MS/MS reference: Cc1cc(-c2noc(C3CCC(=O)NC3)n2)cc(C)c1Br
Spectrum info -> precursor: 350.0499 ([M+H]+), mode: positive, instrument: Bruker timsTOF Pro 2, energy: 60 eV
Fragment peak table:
Abundant [over 30%]: 70.066,98.060,103.054,104.062. Less abundant [5 to 30%]: 77.039,78.047,147.068,159.091,182.981,184.980,225.004.
